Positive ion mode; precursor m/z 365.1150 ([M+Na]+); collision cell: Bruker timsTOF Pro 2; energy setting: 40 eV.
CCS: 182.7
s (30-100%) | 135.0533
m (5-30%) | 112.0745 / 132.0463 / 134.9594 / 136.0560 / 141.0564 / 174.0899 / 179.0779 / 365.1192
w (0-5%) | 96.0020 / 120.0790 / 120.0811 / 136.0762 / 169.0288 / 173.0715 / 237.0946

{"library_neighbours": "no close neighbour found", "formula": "C15H22N2O5S", "smiles": "COCc1cccc(S(=O)(=O)N2CCCC2(COC)C(N)=O)c1"}
